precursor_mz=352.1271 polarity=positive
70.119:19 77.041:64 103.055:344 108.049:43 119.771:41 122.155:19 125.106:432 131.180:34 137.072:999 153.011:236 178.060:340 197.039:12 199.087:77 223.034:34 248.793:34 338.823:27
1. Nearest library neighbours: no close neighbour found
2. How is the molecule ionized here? [M+Na]+
3. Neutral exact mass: 329.1376
4. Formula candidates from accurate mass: C17H19N3O4 (+1.0 ppm), C15H21F2N3OS (+1.6 ppm), C13H23F3NO3P (+3.4 ppm), C20H18F3N (-3.8 ppm), C14H29Cl2NOS (+9.7 ppm); 47 CHNOPSFCl formulas within 10 ppm
5. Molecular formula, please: C17H19N3O4
6. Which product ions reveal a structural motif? 77.041 = phenyl
7. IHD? 10
8. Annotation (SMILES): Cc1nn(C)c(C)c1C(=O)N1CCOc2ccccc2C1C(=O)O
9. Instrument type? Bruker timsTOF Pro 2
10. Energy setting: 60 eV
11. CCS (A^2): 185.6
